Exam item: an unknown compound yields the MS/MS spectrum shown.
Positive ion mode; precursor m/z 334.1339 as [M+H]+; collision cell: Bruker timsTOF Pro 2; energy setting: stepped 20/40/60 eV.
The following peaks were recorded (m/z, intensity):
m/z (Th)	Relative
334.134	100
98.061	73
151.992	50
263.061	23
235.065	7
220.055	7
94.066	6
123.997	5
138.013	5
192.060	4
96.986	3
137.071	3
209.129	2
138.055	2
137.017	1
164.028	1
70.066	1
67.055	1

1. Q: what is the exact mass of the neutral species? 333.1259
2. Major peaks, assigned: 263.061 C11H11N4O2S+, 151.992 C5H2N3OS+, 98.061 C5H8NO+
3. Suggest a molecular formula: C15H19N5O2S
4. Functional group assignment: urea, piperidine, pyrrolidine, thiazole
5. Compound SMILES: O=C(N1CCCC1)N1CCCC(c2nc(-c3cscn3)no2)C1
6. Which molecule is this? 1-(pyrrolidine-1-carbonyl)-3-[3-(1,3-thiazol-4-yl)-1,2,4-oxadiazol-5-yl]piperidine
